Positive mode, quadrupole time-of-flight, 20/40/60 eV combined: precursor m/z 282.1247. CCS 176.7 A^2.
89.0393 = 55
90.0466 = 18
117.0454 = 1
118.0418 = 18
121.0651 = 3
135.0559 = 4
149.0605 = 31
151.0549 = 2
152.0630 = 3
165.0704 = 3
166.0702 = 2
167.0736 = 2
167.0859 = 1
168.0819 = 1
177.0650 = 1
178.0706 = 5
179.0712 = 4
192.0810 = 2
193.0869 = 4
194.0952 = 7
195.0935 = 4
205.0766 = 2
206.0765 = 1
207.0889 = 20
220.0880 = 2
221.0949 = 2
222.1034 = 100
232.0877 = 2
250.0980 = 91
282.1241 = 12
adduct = [M+H]+
neutral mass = 281.1164
candidate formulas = C10H21Cl2N5 (+0.1 ppm), C16H15N3O2 (+3.5 ppm), C8H20ClN7S (-5.4 ppm), C8H19N5O4S (+5.9 ppm), C12H21ClFNO3 (-7.0 ppm); 21 CHNOPSFCl formulas within 10 ppm
formula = C16H15N3O2
precursor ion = C16H16N3O2+
smiles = N(C(=O)c1ccc(COC)cc1)c1cccc2cn[nH]c12
